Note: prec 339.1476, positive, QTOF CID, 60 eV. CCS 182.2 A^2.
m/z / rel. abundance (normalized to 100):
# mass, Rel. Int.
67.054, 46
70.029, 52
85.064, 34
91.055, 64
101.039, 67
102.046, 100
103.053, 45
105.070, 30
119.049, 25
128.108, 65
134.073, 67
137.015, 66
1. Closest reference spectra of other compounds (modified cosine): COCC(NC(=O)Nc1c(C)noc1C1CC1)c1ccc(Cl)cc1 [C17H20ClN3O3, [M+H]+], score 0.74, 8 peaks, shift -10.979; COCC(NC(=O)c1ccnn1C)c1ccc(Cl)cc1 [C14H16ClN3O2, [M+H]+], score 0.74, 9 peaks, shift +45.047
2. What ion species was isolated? [M+H]+
3. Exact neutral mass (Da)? 338.1397
4. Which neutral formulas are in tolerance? C17H23ClN2O3 (+1.8 ppm), C15H22N4O3S (-2.8 ppm), C13H27N2O4PS (-7.7 ppm); 53 CHNOPSFCl formulas within 10 ppm
5. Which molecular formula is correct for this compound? C17H23ClN2O3
6. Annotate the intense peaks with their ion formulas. 137.015 C8H6Cl+; 128.108 C7H14NO+; 102.046 C8H6+; 101.039 C8H5+; 91.055 C7H7+
7. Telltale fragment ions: 91.055 = benzyl/tropylium
8. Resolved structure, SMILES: COCC(NC(=O)N1CCOC2CCCC21)c1ccc(Cl)cc1
